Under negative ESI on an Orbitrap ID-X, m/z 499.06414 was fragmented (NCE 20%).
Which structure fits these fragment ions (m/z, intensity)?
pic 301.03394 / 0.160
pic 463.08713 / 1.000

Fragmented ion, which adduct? [M+Cl]-
Possible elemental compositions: C21H20O12 (-1.6 ppm), C15H19ClF2N8O3S (-2.2 ppm), C19H19ClFN6O3P (+4.0 ppm); 207 CHNOPSFCl formulas within 5 ppm
What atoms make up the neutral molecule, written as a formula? C21H20O12
Formula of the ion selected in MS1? C21H20ClO12-
Structure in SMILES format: c1(O)cc(-c2oc3cc(OC4OC(CO)C(O)C(O)C4O)cc(O)c3c(=O)c2O)ccc1O
Exam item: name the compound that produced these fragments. Quercimeritrin
